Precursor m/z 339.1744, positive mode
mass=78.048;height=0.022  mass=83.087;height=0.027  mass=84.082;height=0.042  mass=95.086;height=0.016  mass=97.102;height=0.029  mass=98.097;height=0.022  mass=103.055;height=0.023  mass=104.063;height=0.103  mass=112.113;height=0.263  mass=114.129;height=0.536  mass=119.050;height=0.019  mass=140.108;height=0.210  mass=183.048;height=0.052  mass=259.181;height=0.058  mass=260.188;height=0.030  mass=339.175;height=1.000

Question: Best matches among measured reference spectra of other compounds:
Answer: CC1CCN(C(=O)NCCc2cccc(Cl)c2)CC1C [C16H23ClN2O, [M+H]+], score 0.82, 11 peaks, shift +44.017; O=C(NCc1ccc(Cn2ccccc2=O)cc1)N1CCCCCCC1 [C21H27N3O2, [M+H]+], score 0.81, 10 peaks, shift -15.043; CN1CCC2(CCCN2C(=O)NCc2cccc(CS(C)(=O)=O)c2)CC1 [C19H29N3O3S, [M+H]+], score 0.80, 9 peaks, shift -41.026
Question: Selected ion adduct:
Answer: [M+H]+
Question: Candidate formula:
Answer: C17H26N2O3S
Question: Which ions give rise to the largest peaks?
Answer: 259.181 C16H23N2O+; 140.108 C8H14NO+; 114.129 C7H16N+; 112.113 C7H14N+; 104.063 C8H8+
Question: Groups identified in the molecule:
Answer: sulfone, urea, benzene ring
Question: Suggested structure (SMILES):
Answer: C(=O)(NCc1cccc(CS(C)(=O)=O)c1)N1CCCC(C)CC1
Question: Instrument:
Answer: Bruker timsTOF Pro 2
Question: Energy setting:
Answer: 20/40/60 eV combined
Question: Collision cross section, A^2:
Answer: 172.2
